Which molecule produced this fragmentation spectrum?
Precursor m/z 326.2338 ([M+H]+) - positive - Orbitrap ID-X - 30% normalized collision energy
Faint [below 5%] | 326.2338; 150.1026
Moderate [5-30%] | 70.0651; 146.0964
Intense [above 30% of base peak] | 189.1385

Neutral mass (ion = [M+H]+): 326.2338 - 1.0073 = 325.2265 Da.
Within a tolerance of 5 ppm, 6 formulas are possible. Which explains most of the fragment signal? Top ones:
C19H27N5 -0.4 ppm, 100%
C11H31N7O2S +1.6 ppm, 6%
C18H31NO4 +3.7 ppm, 6%
C16H28FN5O -3.9 ppm, 100%
Tied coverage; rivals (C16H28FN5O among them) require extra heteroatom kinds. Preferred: C19H27N5, -0.4 ppm, RDBE 9.
Main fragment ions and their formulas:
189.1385 C12H17N2+, loss of C7H11N3
150.1026 C8H12N3+, loss of C11H16N2
146.0964 C10H12N+, loss of C9H16N4
70.0651 C4H8N+, loss of C15H20N4
Substructures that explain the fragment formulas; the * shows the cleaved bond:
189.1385 *CN1CCN(c2ccccc2C)CC1
150.1026 *CCc1nnc2n1CCCC2
So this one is Dapiprazole, C19H27N5, with SMILES n12c(nnc1CCN1CCN(c3ccccc3C)CC1)CCCC2.
What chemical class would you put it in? Organoheterocyclic compounds > Diazinanes > Piperazines
